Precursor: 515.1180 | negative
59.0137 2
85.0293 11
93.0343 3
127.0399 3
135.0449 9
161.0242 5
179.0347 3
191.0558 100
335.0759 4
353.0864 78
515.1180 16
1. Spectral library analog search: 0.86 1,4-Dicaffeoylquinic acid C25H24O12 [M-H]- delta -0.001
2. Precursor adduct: [M-H]-
3. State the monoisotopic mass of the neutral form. 516.1268
4. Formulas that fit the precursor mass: C16H31F2O12PS (+2.1 ppm), C17H25ClF3N6O5P (-2.3 ppm), C31H21N2O4P (+2.7 ppm), C25H24O12 (-2.9 ppm), C30H25FO3S2 (+4.6 ppm); 284 CHNOPSFCl formulas within 5 ppm
5. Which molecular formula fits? C25H24O12
6. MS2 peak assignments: 353.0864 C16H17O9-, 335.0759 C16H15O8-, 191.0558 C7H11O6-, 179.0347 C9H7O4-, 161.0242 C9H5O3-, 135.0449 C8H7O2-, 93.0343 C6H5O-, 85.0293 C4H5O2-
7. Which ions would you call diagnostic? 191.0558 = quinate, 179.0347 = caffeate, 59.0137 = acetate or sugar cross-ring ion
8. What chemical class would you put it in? Organic oxygen compounds > Organooxygen compounds > Alcohols and polyols
9. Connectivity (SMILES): O=C(C=Cc1ccc(O)c(O)c1)OC1CC(OC(=O)C=Cc2ccc(O)c(O)c2)(C(=O)O)CC(O)C1O
10. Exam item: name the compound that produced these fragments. Cynarin
11. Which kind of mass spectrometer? Orbitrap ID-X, MSn scans merged into one pseudo-MS2
12. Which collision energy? NCE 15/20/40/60 merged
